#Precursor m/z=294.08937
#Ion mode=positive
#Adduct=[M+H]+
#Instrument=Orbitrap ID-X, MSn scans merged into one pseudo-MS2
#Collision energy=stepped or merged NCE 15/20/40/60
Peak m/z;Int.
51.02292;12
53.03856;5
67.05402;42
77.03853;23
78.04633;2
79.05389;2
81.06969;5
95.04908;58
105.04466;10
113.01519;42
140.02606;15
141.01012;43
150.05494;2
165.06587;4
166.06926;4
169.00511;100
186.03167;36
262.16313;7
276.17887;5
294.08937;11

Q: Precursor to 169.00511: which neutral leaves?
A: C7H11NO
Q: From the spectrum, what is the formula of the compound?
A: C15H16ClNO3
Q: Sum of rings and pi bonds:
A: 8
Q: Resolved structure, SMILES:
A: C(=O)(O)C(NC(=O)CC1C=CCC1)c1ccc(Cl)cc1
